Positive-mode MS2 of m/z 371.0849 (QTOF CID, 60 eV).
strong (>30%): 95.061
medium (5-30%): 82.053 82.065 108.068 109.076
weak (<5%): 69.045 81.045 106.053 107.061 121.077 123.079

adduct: [M+H]+
formula: C14H18N4O4S2
smiles: NS(=O)(=O)c1cccc(S(=O)(=O)N2CCC(c3ncc[nH]3)CC2)c1
name: 3-{[4-(1H-imidazol-2-yl)piperidin-1-yl]sulfonyl}benzene-1-sulfonamide
